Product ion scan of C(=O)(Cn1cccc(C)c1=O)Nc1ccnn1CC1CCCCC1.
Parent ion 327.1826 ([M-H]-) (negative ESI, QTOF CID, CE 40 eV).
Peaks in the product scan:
≤ 5 %	78.0363 107.0375 178.1344
5–30 %	81.0214 82.0416 92.0504 94.0656 327.1826
> 30 %	108.0454 122.0616
CCS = 182.1
